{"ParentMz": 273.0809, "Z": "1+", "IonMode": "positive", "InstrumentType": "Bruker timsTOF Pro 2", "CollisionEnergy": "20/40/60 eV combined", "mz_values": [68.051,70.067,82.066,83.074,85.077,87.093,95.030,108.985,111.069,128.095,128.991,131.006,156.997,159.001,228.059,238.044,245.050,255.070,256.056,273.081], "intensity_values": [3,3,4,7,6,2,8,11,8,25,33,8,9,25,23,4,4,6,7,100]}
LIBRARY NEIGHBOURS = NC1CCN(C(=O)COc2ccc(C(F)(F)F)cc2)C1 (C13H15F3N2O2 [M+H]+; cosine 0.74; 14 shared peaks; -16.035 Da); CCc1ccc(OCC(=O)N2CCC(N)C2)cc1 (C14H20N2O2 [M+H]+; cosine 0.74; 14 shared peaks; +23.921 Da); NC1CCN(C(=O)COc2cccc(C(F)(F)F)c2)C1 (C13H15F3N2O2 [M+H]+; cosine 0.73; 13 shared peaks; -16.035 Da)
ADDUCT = [M+H]+
FORMULA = C12H14ClFN2O2
PRECURSOR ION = C12H15ClFN2O2+
SMILES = NC1CCN(C(=O)COc2ccc(F)c(Cl)c2)C1
NAME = 1-(3-aminopyrrolidin-1-yl)-2-(3-chloro-4-fluorophenoxy)ethan-1-one
